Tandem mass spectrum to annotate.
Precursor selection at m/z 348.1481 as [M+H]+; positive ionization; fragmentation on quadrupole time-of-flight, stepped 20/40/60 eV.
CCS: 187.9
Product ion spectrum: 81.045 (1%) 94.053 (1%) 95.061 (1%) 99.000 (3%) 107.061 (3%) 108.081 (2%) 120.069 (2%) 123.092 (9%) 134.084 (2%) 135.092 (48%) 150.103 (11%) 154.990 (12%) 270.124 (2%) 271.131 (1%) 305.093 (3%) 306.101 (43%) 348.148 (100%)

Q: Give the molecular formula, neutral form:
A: C18H22ClN3O2
Q: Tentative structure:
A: CC(C)Oc1cccc(C(=O)NCc2cnc3n2CCCC3)c1Cl
Q: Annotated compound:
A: 2-chloro-N-({5H,6H,7H,8H-imidazo[1,2-a]pyridin-3-yl}methyl)-3-(propan-2-yloxy)benzamide
